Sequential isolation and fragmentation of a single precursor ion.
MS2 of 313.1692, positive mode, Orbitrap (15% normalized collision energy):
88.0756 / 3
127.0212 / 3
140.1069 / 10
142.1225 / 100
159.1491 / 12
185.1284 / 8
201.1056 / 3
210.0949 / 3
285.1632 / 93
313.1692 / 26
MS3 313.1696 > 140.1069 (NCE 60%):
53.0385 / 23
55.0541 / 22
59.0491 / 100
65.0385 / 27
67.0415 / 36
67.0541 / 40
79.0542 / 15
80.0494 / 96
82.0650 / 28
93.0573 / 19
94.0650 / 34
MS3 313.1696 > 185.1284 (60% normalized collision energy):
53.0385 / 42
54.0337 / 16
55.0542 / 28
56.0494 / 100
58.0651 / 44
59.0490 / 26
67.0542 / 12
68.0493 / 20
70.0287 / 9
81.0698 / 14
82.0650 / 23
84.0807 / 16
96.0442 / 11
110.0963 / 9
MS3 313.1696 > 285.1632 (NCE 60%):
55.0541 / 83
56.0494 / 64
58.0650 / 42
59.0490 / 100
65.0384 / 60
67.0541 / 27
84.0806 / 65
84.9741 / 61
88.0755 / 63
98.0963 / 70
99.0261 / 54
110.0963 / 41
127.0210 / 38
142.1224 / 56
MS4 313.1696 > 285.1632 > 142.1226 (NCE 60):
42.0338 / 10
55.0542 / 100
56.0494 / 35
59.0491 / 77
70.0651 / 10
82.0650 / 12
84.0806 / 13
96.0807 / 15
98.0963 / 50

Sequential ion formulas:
C14H25N4O2S+ -(C6H11N3OS)-> C8H14NO+
C14H25N4O2S+ -(C5H8N2S)-> C9H17N2O2+
C14H25N4O2S+ -(N2)-> C14H25N2O2S+ -(C6H9NOS)-> C8H16NO+
Adduct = [M+H]+
Formula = C14H24N4O2S
Smiles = C(CC)c1nnsc1C(=O)NC1CCN(CCOC)CC1
